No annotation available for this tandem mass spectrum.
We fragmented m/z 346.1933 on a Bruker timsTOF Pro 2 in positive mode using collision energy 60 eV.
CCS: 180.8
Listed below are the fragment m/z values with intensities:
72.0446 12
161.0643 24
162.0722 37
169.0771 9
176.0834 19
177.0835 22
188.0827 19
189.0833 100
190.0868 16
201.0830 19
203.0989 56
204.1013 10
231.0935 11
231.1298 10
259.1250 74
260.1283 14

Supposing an [M+H]+ ion, M works out to 346.1933 - 1.0073 = 345.1860 Da.
Exam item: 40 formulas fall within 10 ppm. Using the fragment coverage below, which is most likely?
C20H28NO2P +0.7 ppm, 73%
C19H24FN3O2 +2.2 ppm, 95%
C9H22F3N9O2 +3.4 ppm, 89%
C14H27N5O3S +7.4 ppm, 76%
Going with C19H24FN3O2 here - most fragments fit it, +2.2 ppm off, RDBE 9.
Fragments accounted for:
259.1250 C15H16FN2O+, loss of C4H9NO
203.0989 C12H12FN2+, loss of C7H13NO2
201.0830 C12H10FN2+, loss of C7H15NO2
189.0833 C11H10FN2+, loss of C8H15NO2
177.0835 C10H10FN2+, loss of C9H15NO2
162.0722 C10H9FN+, loss of C9H16N2O2
161.0643 C10H8FN+, loss of C9H17N2O2
Putative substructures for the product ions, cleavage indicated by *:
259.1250 *C1(O)CCCN(c2cc(C)nc3ccc(F)cc23)C1
177.0835 *N(*)c1cc(C)nc2ccc(F)cc12
162.0722 *c1cc(C)nc2ccc(F)cc12
161.0643 *c1cc(C)nc2ccc(F)cc12
Everything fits Cc1cc(N2CCCC(O)(CC(=O)N(C)C)C2)c2cc(F)ccc2n1, a C19H24FN3O2 molecule.
